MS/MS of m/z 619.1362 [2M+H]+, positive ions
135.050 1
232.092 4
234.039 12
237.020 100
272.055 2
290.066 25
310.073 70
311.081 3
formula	C12H14F3NO3S
precursor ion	C24H29F6N2O6S2+
smiles	CCC(=O)NCc1cc(C(F)(F)F)cc(S(C)(=O)=O)c1
instrument	Bruker timsTOF Pro 2
collision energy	60 eV
ccs	222.1
